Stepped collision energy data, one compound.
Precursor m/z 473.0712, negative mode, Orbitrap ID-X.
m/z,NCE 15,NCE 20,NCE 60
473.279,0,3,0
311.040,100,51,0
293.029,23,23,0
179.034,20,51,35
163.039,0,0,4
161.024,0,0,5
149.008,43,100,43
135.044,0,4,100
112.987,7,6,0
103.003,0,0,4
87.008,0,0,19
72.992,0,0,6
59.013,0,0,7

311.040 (C13H11O9-) rules the low-energy spectrum, and 135.044 (C8H7O2-) rules the high-energy one.
Adduct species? [M-H]-
Formula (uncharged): C22H18O12
Record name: Chicoric acid
Deduced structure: O=C(C=Cc1ccc(O)c(O)c1)OC(C(=O)O)C(OC(=O)C=Cc1ccc(O)c(O)c1)C(=O)O
